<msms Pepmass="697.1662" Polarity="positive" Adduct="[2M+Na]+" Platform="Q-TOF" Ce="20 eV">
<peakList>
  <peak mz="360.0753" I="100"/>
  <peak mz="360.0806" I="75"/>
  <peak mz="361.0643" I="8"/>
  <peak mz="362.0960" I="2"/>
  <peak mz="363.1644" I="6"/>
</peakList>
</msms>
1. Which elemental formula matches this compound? C15H13F2N3O4
